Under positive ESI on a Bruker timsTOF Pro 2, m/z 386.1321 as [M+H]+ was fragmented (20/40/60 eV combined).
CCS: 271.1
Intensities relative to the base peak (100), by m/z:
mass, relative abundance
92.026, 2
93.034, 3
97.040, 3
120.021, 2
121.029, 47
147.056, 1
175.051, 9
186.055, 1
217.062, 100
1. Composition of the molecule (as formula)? C20H17F2N3O3
2. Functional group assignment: amide, benzene ring, aryl fluoride
3. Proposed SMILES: Cc1nc(COc2ccccc2C(=O)N2CCCc3c(F)ccc(F)c32)no1
